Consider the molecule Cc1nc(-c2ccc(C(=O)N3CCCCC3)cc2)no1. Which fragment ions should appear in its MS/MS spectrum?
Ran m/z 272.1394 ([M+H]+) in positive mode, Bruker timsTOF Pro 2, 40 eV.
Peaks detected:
mz:90.0344 int:6 / mz:117.0452 int:24 / mz:131.0610 int:2 / mz:145.0407 int:6 / mz:146.0252 int:19 / mz:159.0557 int:12 / mz:187.0508 int:100 / mz:231.1131 int:2 / mz:272.1400 int:3
